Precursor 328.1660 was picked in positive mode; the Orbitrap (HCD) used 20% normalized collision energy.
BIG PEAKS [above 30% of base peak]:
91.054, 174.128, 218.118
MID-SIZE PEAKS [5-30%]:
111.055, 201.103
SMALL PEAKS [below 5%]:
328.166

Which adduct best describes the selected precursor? [M+H]+. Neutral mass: 327.1583. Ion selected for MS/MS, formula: C18H22N3O3+. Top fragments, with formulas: 218.118 C13H16NO2+, 174.128 C12H16N+, 91.054 C7H7+. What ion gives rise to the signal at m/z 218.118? C13H16NO2+. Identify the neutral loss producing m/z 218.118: C5H6N2O. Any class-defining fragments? 91.054 = benzyl/tropylium. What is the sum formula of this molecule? C18H21N3O3. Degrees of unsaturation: 10. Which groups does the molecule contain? carbamate, benzene ring, piperidine, pyrimidine. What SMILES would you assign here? Cc1nccc(OC2CCCN(C(=O)OCc3ccccc3)C2)n1.
